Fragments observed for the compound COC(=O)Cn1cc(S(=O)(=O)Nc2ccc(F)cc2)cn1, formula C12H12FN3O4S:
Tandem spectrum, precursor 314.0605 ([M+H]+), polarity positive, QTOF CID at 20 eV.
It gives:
mz = np.array([110.040,111.048,127.043,140.058,141.066,187.017,203.012,254.040,314.061])
intensity = np.array([23,29,2,5,8,4,53,92,100])
assignment = ["C6H5FN+","","","C6H8N2O2+","C6H9N2O2+","C6H7N2O3S+","C6H7N2O4S+","C10H9FN3O2S+","C12H13FN3O4S+"]
Ion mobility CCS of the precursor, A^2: 170.0
